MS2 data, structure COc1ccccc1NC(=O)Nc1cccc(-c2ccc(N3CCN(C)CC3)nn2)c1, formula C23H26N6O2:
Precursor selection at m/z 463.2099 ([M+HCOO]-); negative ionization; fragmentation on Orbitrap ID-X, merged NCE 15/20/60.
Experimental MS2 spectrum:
s, 30-100%: 107.0371	122.0605 [C7H8NO-]	268.1560	417.2036 [C23H25N6O2-]. m, 5-30%: 44.9977. w, 0-5%: 312.1460.
